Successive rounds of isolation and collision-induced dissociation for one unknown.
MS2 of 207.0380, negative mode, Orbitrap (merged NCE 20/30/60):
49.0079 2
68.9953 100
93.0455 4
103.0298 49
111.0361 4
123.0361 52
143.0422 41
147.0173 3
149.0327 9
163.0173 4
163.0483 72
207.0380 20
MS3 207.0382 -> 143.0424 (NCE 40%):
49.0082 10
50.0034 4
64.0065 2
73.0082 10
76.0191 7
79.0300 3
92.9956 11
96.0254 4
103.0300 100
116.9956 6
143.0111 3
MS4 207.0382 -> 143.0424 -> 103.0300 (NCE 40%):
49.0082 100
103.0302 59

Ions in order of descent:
C7H6F3N2O2- -(CHFO2)-> C6H5F2N2- -(F2H2)-> C6H3N2-
Ionization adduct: [M-H]-. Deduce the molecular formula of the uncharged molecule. C7H7F3N2O2. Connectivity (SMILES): Cc1cn(CC(=O)O)nc1C(F)(F)F.
